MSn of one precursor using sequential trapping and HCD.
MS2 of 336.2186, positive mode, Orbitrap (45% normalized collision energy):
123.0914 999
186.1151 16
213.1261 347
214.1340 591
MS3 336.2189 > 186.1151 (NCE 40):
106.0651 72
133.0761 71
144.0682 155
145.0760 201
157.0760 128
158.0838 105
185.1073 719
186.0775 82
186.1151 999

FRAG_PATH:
C20H26N5+ -(C8H12N3)-> C12H14N2+
1. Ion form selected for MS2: [M+H]+
2. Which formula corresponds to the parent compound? C20H25N5
3. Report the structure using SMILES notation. Cc1cc(C(C)Nc2ccc(-c3cn4c(n3)CCCC4)cc2)nn1C
